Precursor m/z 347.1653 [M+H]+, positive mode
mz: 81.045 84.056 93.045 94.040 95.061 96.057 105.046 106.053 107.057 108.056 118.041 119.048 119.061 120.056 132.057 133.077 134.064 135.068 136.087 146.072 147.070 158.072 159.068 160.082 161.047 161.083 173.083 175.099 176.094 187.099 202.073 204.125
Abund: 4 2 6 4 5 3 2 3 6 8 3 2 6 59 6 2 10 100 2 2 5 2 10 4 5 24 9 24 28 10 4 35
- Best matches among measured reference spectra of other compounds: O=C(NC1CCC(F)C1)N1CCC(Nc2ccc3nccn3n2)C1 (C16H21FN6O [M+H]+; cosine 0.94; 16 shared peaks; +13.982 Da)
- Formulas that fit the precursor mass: C16H22N6OS (+1.3 ppm), C14H27N4O2PS (-3.5 ppm), C14H28ClFO6 (+6.3 ppm), C14H25F3O6 (-6.6 ppm), C12H24F2N2O7 (+8.3 ppm); 60 CHNOPSFCl formulas within 10 ppm
- What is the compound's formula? C16H22N6OS
- Assign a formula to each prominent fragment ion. 204.125 C10H14N5+, 135.068 C6H7N4+, 120.056 C6H6N3+
- Structure, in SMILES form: O=C(NC1CSC(C)C1)N1CCC(Nc2ccc3nccn3n2)C1
- Title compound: 3-({imidazo[1,2-b]pyridazin-6-yl}amino)-N-(5-methylthiolan-3-yl)pyrrolidine-1-carboxamide
- Which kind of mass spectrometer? Bruker timsTOF Pro 2
- Collision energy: 60 eV
- CCS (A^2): 189.6
